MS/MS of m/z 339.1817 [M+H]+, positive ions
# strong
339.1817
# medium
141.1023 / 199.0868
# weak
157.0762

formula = C19H22N4O2
precursor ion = C19H23N4O2+
fragments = 199.0868 C12H11N2O+; 157.0762 C10H9N2+; 141.1023 C7H13N2O+
groups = amide, lactam, benzene ring, pyrrolidine, pyrazole
smiles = O=C1CC2(CCN(C(=O)CCc3cnn(-c4ccccc4)c3)C2)CN1
instrument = Orbitrap ID-X
collision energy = NCE 20%
